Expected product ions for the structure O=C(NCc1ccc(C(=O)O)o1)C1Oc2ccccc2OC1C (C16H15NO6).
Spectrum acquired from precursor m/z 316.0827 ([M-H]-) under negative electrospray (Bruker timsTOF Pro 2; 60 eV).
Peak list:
mz[92.0513] = 2 C6H6N-; mz[96.0462] = 12 C5H6NO-; mz[108.0222] = 87 C6H4O2-; mz[109.0302] = 100 C6H5O2-; mz[149.0635] = 5 C9H9O2-
CCS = 176.9
